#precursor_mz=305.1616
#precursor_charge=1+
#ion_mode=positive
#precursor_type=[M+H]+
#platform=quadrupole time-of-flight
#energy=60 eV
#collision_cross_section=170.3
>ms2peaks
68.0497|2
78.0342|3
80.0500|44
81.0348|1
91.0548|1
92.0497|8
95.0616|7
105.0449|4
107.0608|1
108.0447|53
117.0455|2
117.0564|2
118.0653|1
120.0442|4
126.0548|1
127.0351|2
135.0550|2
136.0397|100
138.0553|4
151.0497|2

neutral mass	304.1535
formula	C15H20N4O3
rdbe	8
smiles	c1(OCC)nc(C)ccc1-c1nc(C(C)(C)NC(C)=O)no1
